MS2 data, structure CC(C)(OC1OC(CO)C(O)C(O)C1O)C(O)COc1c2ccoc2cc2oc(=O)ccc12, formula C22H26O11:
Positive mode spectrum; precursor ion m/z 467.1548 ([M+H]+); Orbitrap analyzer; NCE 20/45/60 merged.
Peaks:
59.049	40	C3H7O+
69.033	30	C4H5O+
85.028	65	C4H5O2+
131.049	39
145.029	26
147.044	97
159.044	59	C10H7O2+
201.019	78	C11H5O4+
202.027	108	C11H6O4+
203.034	768	C11H7O4+
287.092	106	C16H15O5+
305.102	999	C16H17O6+
